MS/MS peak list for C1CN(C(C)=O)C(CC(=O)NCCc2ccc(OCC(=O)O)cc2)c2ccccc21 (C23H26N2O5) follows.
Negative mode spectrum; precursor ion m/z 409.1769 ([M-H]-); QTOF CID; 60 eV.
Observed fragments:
(178.0878,100) C10H12NO2-; (119.0503,40) C8H7O-; (136.0778,31) C8H10NO-; (188.1074,23) C12H14NO-; (106.0425,22) C7H6O-; (103.0547,13) C8H7-; (172.0771,13) C11H10NO-; (107.0515,7) C7H7O-; (129.0709,4) C10H9-; (292.1318,2) C19H18NO2-; (130.0671,2) C9H8N-
Collision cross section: 194.0
